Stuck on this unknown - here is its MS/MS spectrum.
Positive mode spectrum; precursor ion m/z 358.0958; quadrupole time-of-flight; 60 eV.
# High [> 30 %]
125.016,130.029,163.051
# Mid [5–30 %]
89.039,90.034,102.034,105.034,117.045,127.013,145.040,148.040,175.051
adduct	[M+H]+
formula	C18H16ClN3O3
smiles	[nH]1c(=O)c2ccccc2c(=O)n1CCC(=O)NCc1cccc(Cl)c1
name	N-[(3-chlorophenyl)methyl]-3-(1,4-dioxo-1,2,3,4-tetrahydrophthalazin-2-yl)propanamide
